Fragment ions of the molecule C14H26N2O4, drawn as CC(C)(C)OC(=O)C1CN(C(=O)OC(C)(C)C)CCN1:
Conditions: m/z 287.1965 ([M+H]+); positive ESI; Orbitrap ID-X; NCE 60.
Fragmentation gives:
56.0492|14 = C3H6N+
57.0696|7 = C4H9+
83.0599|3 = C4H7N2+
85.0756|100 = C4H9N2+
102.0545|5 = C4H8NO2+
129.0654|9 = C5H9N2O2+
131.0811|16 = C5H11N2O2+
